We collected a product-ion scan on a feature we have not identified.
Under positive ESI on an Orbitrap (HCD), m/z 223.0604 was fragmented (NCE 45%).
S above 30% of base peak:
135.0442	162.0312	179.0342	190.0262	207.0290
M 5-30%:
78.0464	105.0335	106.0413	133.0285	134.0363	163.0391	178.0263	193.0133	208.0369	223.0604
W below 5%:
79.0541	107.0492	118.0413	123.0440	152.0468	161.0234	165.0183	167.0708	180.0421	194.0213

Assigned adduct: [M+H]+. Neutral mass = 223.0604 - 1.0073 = 222.0531 Da.
6 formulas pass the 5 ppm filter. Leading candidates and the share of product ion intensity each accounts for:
C7H6F4N4 +1.2 ppm, 21%
C11H10O5 +1.4 ppm, 100%
C9H12F2O2S +2.3 ppm, 80%
C12H14S2 -2.6 ppm, 5%
C12H6N4O -4.7 ppm, 11%
Assigned: C11H10O5; ppm error +1.4; rings + double bonds 7.
So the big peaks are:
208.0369 C10H8O5+, loss of a methyl radical (CH3)
207.0290 C10H7O5+, loss of CH4
190.0262 C10H6O4+, loss of CH5O
179.0342 C9H7O4+, loss of C2H4O
162.0312 C9H6O3+, loss of C2H5O2
135.0442 C8H7O2+, loss of C3H4O3
134.0363 C8H6O2+, loss of C3H5O3
NP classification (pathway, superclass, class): Shikimates and Phenylpropanoids > Coumarins
The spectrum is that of Isofraxidin, C11H10O5, SMILES COc1cc2ccc(=O)oc2c(OC)c1O.
